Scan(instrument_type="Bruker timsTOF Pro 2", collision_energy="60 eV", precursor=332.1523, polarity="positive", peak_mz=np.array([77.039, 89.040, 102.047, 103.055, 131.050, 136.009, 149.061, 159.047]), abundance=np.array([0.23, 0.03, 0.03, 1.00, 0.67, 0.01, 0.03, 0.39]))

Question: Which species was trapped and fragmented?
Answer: [M+H-H2O]+
Question: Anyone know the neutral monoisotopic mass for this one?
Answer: 349.1539
Question: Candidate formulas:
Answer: C13H21F2N5O4 (-1.6 ppm), C16H23N5O2S (-4.7 ppm), C19H19N5O2 (+4.9 ppm), C11H26F2N3O5P (-6.4 ppm), C11H26F3N5S2 (-7.4 ppm); 54 CHNOPSFCl formulas within 10 ppm
Question: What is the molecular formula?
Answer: C19H19N5O2
Question: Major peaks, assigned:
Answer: 131.050 C9H7O+; 103.055 C8H7+; 77.039 C6H5+
Question: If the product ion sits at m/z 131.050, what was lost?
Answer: C10H11N5
Question: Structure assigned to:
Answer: N-(1-{[1-(cyanomethyl)cyclopropyl]methyl}-2-oxo-1,2,3,4-tetrahydroquinolin-6-yl)-1H-pyrazole-4-carboxamide
Question: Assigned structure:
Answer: N#CCC1(CN2C(=O)CCc3cc(NC(=O)c4cn[nH]c4)ccc32)CC1
